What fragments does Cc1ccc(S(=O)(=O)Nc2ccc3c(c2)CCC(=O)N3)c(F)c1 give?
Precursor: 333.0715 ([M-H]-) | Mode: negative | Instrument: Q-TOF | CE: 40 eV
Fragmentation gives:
+++ > 30 %: 160.0638 [C9H8N2O-] / 161.0718 [C9H9N2O-] / 221.0719 / 247.0874 / 249.1030 / 265.0982 / 333.0709 [C16H14FN2O3S-] | ++ 5–30 %: 109.0454 [C7H6F-] / 133.0530 [C8H7NO-] / 206.0976 / 207.0925 / 219.0930 / 269.1095 / 285.0336 [C14H9N2O3S-] / 313.0657 [C16H13N2O3S-]
Collision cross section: 178.3
